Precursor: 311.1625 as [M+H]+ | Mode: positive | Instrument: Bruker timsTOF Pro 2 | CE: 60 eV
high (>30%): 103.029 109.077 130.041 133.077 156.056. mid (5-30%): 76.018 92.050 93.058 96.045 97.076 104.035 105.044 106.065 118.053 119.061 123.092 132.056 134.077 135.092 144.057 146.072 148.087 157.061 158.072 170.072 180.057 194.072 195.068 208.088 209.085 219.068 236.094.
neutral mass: 310.1542
candidate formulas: C16H18N6O (+3.3 ppm), C12H26N2O5S (-3.3 ppm), C12H23FN2O6 (+3.9 ppm), C14H28FO2PS (+6.6 ppm), C13H28ClN2O2P (-8.0 ppm); 32 CHNOPSFCl formulas within 10 ppm
formula: C16H18N6O
fragments: 156.056 C9H6N3+, 133.077 C8H9N2+, 132.056 C7H6N3+, 130.041 C7H4N3+, 123.092 C7H11N2+, 109.077 C6H9N2+, 103.029 C6H3N2+, 96.045 C5H6NO+
smiles: Cc1c(C2C(Nc3ccc(C#N)cn3)CC(=O)N2C)cnn1C
